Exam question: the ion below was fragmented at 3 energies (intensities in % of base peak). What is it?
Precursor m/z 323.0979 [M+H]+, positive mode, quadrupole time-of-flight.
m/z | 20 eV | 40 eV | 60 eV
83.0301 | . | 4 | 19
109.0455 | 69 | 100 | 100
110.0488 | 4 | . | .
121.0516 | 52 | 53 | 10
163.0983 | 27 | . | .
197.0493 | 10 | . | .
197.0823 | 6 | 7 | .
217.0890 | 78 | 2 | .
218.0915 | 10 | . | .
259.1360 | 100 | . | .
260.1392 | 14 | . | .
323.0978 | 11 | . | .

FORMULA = C14H15FN4O2S
SMILES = CC(C)n1cc(C#N)c(NS(=O)(=O)Cc2ccccc2F)n1
